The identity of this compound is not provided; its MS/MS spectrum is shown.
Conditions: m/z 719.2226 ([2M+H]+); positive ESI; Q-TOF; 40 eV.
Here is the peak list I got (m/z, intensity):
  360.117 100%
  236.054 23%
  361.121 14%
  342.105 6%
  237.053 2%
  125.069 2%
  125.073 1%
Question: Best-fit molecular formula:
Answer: C18H15F2N3O3
Question: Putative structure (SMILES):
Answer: Cn1cc(NC(=O)CCc2ncc(-c3c(F)cccc3F)o2)ccc1=O
